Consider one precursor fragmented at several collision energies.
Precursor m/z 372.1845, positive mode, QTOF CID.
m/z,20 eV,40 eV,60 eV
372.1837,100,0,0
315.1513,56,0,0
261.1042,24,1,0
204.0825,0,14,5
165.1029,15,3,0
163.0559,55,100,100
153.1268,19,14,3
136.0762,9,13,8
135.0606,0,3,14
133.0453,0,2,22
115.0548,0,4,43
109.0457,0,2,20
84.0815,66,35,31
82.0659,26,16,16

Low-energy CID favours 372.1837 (C19H23FN5O2+), whereas high-energy CID favours 163.0559 (C10H8FO+).
How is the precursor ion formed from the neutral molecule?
[M+H]+
Can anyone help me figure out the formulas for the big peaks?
163.0559 C10H8FO+, 135.0606 C9H8F+, 133.0453 C9H6F+, 109.0457 C7H6F+, 84.0815 C5H10N+, 82.0659 C5H8N+
Anyone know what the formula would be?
C19H22FN5O2
Structure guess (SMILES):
Cc1c(CNC(=O)c2nnn(C3CCNCC3)c2C)oc2ccc(F)cc12
What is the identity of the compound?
N-[(5-fluoro-3-methyl-1-benzofuran-2-yl)methyl]-5-methyl-1-(piperidin-4-yl)-1H-1,2,3-triazole-4-carboxamide
